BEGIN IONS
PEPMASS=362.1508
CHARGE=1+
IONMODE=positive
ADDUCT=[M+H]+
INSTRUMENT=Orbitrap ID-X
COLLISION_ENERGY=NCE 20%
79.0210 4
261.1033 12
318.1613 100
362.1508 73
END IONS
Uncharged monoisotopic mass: 361.1438
Possible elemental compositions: C11H28N3O6PS (-0.3 ppm), C18H20FN3O4 (-0.7 ppm), C9H22F2N7O4P (-1.0 ppm), C14H24F4NO3P (+1.5 ppm), C14H29Cl2NO5 (+3.4 ppm); 42 CHNOPSFCl formulas within 5 ppm
Formula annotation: C18H20FN3O4
Interpreted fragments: 318.1613 C17H21FN3O2+; 261.1033 C14H14FN2O2+
Identify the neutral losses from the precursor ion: CO2 (carbon dioxide) to 318.1613
What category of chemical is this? Quinolines and derivatives / Quinoline carboxylic acids
Functional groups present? carboxylic acid; tertiary amine; aniline nitrogen; benzene ring; pyridine; piperazine; aryl fluoride
Compound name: Levofloxacin
Structural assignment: CC1COc2c(N3CCN(C)CC3)c(F)cc3c(=O)c(C(=O)O)cn1c23
